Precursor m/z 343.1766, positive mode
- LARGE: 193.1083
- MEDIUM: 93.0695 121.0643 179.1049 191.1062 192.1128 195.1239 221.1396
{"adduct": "[M+H]+", "formula": "C18H22N4O3", "fragments": "221.1396 C11H17N4O+; 195.1239 C9H15N4O+; 193.1083 C9H13N4O+; 121.0643 C8H9O+; 93.0695 C7H9+", "smiles": "CC(Oc1ccccc1)C(=O)NCc1nccc(N2CCOCC2)n1", "instrument": "Orbitrap ID-X", "collision_energy": "NCE 60"}
